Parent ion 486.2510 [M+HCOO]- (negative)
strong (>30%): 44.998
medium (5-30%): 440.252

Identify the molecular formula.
C27H31N5O
What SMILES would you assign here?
O=C(NCCN1CCc2ccccc2C1)c1ccnc(N2CCNC(c3ccccc3)C2)c1
Chemical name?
2-(3-PHENYLPIPERAZIN-1-YL)-N-[2-(1,2,3,4-TETRAHYDROISOQUINOLIN-2-YL)ETHYL]PYRIDINE-4-CARBOXAMIDE
Instrument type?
Orbitrap ID-X
Which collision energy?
NCE 15%
